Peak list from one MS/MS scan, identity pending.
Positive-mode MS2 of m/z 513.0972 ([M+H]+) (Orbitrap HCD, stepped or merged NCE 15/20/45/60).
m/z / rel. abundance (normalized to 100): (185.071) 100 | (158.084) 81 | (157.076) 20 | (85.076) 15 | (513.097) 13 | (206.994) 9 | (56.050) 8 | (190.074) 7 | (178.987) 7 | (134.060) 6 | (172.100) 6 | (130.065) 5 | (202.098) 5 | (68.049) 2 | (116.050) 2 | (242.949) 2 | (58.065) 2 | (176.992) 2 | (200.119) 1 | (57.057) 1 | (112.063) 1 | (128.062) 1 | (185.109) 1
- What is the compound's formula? C22H20ClF3N4O3S
- Proposed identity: Smurf1-IN-A01
- Proposed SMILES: Cc1ccnn1-c1ccc(C(=O)N2CCN(S(=O)(=O)c3ccc(Cl)c(C(F)(F)F)c3)CC2)cc1
